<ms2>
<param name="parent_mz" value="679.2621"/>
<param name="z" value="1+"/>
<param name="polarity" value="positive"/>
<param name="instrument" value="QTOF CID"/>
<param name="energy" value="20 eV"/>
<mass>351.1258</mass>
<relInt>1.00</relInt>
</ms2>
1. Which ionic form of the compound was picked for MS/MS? [2M+Na]+
2. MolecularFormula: C17H20N4OS
3. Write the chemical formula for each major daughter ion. 351.1258 C17H20N4NaOS+
